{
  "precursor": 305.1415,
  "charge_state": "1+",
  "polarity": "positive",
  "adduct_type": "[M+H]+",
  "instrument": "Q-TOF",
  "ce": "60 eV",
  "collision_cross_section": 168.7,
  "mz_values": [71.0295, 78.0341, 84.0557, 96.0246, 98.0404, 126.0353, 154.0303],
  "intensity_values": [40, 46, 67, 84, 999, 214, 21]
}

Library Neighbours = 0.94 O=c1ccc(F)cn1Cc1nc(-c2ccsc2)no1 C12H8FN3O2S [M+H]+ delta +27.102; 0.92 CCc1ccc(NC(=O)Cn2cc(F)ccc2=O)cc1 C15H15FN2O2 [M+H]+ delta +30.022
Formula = C15H17FN4O2
Fragments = 126.0353 C6H5FNO+; 98.0404 C5H5FN+; 96.0246 C5H3FN+; 84.0557 C3H6N3+; 78.0341 C5H4N+
Smiles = O=C(Cn1cc(F)ccc1=O)Nc1ccnn1C1CCCC1
